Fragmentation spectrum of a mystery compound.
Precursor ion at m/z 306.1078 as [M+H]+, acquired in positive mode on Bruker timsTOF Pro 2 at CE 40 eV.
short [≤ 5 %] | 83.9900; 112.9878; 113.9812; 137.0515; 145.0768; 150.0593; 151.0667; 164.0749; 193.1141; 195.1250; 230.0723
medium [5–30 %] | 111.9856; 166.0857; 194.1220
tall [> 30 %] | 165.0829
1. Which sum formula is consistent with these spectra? C15H16FN3OS
2. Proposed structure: CCCN1CCN(C(=O)c2cscn2)c2cc(F)ccc21
